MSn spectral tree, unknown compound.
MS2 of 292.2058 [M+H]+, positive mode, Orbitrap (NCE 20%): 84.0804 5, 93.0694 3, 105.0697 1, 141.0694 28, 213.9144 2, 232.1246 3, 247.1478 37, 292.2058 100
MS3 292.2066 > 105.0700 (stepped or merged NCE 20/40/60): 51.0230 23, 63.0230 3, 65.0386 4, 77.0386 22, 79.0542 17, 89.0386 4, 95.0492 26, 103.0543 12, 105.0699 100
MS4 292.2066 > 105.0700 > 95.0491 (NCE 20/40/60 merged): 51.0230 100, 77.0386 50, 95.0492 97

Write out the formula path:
C21H26N+ -(C13H17N)-> C8H9+
1. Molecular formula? C21H25N
2. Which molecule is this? Melitracen
3. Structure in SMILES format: CN(C)CCC=C1c2ccccc2C(C)(C)c2ccccc21
